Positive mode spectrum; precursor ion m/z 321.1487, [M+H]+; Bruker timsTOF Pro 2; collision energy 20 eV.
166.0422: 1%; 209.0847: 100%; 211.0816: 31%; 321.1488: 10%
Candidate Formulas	C16H23F3OS (-2.3 ppm), C16H21ClN4O (+3.2 ppm), C8H22F2N6O3S (-8.7 ppm), C18H24O3S (-10.0 ppm); 44 CHNOPSFCl formulas within 10 ppm
Formula	C16H21ClN4O
Precursor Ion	C16H22ClN4O+
Fragments	209.0847 C11H14ClN2+
Smiles	CC(C)c1nnc(CN2CCN(c3cccc(Cl)c3)CC2)o1
